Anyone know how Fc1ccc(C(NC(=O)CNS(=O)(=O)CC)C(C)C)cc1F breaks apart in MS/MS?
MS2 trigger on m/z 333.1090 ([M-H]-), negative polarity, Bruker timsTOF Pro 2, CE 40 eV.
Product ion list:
Mass,Intensity,ion
63.963,9,O2S-
78.973,3,HNO2S-
79.982,19,H2NO2S-
93.002,21,C2H5O2S-
108.013,88,C2H6NO2S-
113.021,26,C6H3F2-
198.061,100,
241.117,67,C12H15F2N2O-
Collision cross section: 175.6
